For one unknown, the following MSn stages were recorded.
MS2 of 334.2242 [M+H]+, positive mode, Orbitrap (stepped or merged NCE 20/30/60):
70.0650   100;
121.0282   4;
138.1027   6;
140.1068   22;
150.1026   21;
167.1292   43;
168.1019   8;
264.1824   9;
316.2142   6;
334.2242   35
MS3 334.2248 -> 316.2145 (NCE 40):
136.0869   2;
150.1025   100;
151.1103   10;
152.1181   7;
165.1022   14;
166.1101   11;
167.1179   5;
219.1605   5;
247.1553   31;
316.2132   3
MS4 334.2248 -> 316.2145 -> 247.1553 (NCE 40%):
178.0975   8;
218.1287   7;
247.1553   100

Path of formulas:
C17H28N5O2+ -(H2O)-> C17H26N5O+ -(C4H7N)-> C13H19N4O+
- Neutral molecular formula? C17H27N5O2
- Tentative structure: CCCC(=O)N1CCCC1C(=O)NCc1nnc2n1CCCCC2
